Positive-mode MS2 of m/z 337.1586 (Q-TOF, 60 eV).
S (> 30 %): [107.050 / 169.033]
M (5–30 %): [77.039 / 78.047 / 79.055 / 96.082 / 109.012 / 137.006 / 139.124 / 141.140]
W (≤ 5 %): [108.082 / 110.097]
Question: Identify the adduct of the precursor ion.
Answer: [M+H]+
Question: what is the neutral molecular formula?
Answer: C17H24N2O3S
Question: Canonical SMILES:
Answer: CN1CC2CN(C(=O)Cc3ccccc3S(C)(=O)=O)CC2(C)C1
